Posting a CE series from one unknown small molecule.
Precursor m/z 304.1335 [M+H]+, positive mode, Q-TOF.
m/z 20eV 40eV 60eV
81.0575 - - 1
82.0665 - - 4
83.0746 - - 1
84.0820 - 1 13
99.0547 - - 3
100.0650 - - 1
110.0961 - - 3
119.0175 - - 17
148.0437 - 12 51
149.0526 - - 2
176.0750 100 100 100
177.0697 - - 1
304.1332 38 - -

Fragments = 176.0750 C7H14NO2S+; 148.0437 C5H10NO2S+; 119.0175 C4H7O2S+; 84.0820 C5H10N+
Formula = C12H21N3O4S
Smiles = CCN(CC(=O)N1CCNC(=O)C1)C1CCS(=O)(=O)C1
